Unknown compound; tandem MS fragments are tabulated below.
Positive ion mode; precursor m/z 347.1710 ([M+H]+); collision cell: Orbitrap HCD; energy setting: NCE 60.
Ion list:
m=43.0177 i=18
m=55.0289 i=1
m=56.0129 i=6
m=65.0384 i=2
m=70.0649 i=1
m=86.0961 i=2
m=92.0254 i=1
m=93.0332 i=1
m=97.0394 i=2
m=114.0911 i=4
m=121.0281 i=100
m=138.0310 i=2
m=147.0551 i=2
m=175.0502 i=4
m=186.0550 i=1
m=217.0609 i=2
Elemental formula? C17H22N4O4. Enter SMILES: Cc1nc(COc2ccccc2C(=O)NCC2CN(C)CCO2)no1.
